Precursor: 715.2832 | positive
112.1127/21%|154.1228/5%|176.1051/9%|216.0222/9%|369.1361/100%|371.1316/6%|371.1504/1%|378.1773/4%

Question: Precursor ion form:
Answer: [2M+Na]+
Question: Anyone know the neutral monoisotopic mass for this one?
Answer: 346.1463
Question: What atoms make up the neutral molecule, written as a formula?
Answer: C17H22N4O2S
Question: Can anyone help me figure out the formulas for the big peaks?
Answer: 176.1051 C9H15NNaO+, 154.1228 C9H16NO+, 112.1127 C7H14N+
Question: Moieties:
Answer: amide; thiazole
Question: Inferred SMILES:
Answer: CC(=O)NC1(c2noc(-c3scnc3C3CC3)n2)CCCCCC1
Question: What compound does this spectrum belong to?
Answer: N-{1-[5-(4-cyclopropyl-1,3-thiazol-5-yl)-1,2,4-oxadiazol-3-yl]cycloheptyl}acetamide
Question: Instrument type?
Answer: Bruker timsTOF Pro 2
Question: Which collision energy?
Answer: 60 eV
Question: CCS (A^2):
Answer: 263.1
